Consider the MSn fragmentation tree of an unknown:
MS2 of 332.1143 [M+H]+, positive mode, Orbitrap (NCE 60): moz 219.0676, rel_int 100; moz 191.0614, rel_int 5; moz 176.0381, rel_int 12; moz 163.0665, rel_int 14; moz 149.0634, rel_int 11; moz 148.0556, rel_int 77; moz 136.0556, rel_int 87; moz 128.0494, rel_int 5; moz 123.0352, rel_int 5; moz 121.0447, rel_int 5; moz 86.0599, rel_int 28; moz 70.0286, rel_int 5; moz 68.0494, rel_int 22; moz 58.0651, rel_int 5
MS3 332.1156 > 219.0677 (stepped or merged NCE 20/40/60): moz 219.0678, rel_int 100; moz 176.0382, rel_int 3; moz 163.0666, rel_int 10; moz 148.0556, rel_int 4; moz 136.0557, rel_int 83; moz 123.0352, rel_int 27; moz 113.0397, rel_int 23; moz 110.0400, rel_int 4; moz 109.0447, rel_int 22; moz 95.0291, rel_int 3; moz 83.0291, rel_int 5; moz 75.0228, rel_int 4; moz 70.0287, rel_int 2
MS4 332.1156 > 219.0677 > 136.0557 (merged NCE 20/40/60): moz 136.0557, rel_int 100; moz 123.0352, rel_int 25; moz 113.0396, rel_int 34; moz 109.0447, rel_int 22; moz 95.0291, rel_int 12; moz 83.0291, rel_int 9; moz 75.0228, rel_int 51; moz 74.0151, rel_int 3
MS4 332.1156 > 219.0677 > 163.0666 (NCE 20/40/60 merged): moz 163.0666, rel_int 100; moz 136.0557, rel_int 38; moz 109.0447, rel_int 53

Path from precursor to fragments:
C15H15FN5O3+ -(C5H7NO2)-> C10H8FN4O+ -(CN2O)-> C9H8FN2+
{"formula": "C15H14FN5O3", "smiles": "Cc1c(N2C(=O)C3CC(O)CN3C2=O)nnn1-c1ccc(F)cc1"}
